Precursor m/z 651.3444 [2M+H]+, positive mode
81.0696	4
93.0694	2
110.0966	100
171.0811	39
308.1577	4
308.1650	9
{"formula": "C20H23NO3", "groups": "amide, alcohol, methoxy, benzene ring, pyrrolidine", "smiles": "c1ccc(CC(=O)N2CCC(O)(C3CC3)C2)c2cc(OC)ccc12", "instrument": "Bruker timsTOF Pro 2", "collision_energy": "60 eV", "ccs": "248.8"}
